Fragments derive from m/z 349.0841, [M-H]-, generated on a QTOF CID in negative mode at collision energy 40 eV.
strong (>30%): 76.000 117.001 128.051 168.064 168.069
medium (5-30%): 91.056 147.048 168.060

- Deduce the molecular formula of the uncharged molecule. C14H17F3N2O3S
- Identify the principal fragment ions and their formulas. 128.051 C9H6N-, 117.001 C4H5O2S-, 76.000 C2F2N-
- Structure, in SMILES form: O=C(NC1CCS(=O)(=O)C1)NC(Cc1ccccc1)C(F)(F)F
